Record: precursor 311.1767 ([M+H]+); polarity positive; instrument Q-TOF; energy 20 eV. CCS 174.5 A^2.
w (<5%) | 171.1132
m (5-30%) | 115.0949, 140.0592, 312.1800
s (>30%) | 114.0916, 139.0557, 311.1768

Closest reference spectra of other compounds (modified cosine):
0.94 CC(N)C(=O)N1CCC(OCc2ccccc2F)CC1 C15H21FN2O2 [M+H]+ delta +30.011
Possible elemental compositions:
C16H23FN2O3 (+0.5 ppm), C15H28ClFO3 (-5.4 ppm), C16H26N2O2S (-6.7 ppm), C14H22F4N2O (+8.4 ppm), C12H19FN8O (+9.2 ppm); 25 CHNOPSFCl formulas within 10 ppm
Chemical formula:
C16H23FN2O3
What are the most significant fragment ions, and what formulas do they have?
171.1132 C8H15N2O2+, 139.0557 C8H8FO+, 114.0916 C6H12NO+
Translate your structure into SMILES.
C1COCC(C)N1CC(=O)N(C)Cc1ccc(OC)c(F)c1
